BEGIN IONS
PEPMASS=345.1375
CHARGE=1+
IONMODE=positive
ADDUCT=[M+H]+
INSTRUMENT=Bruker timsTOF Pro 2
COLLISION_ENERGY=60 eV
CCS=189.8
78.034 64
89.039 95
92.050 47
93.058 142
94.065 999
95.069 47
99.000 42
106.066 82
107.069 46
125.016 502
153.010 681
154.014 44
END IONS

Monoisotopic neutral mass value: 344.1292. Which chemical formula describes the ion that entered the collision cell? C19H22ClN2O2+. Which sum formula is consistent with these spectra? C19H21ClN2O2. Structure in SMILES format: Cc1ccc(C(=O)N2CCC(O)(Cc3ccncc3)CC2)c(Cl)c1.
